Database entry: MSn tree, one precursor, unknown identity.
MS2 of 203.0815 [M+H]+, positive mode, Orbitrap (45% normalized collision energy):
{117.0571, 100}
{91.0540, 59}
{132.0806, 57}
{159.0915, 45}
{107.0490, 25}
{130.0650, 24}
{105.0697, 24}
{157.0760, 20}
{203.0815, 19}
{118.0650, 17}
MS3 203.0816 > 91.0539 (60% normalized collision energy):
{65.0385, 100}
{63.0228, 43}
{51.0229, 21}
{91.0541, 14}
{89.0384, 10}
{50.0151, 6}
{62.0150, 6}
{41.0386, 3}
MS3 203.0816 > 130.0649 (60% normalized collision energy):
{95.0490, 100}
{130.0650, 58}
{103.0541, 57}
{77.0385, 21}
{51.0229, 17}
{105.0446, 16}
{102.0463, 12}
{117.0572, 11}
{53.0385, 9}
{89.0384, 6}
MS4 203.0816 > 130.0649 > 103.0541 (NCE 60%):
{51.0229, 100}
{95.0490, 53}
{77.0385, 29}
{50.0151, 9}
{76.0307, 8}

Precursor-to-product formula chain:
C11H11N2O2+ -(C4H4N2O2)-> C7H7+
Molecular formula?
C11H10N2O2
Annotated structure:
Cc1cc(C(=O)O)ccc1-n1cccn1
